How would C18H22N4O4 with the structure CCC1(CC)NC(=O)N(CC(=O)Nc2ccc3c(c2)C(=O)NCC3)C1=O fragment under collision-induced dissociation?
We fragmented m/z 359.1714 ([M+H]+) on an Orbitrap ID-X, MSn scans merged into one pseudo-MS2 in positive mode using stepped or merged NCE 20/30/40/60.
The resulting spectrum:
strong (>30%): 163.0867 [C9H11N2O+] 141.1023 [C7H13N2O+] 120.0808 [C8H10N+]
medium (5-30%): 187.1080 169.0973 [C8H13N2O2+] 118.0652 [C8H8N+] 103.0542 [C8H7+] 98.0964 [C6H12N+] 93.0574 [C6H7N+] 91.0543 [C7H7+] 77.0386 [C6H5+] 56.0495 [C3H6N+]
